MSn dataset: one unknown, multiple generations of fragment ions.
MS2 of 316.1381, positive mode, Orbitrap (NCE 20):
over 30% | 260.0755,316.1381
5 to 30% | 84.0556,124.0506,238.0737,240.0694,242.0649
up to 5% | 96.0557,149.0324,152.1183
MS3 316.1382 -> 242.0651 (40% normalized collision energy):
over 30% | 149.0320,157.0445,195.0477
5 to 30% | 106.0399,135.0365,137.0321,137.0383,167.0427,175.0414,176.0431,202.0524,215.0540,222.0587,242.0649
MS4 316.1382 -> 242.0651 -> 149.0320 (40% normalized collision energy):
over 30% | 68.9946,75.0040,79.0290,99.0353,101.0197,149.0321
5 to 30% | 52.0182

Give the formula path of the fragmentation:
C13H17F3N5O+ -(C4H10O)-> C9H7F3N5+ -(C4H3N3)-> C5H4F3N2+
{"adduct": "[M+H]+", "formula": "C13H16F3N5O", "smiles": "C(C)CCn1nccc1NC(=O)Cn1ccc(C(F)(F)F)n1"}
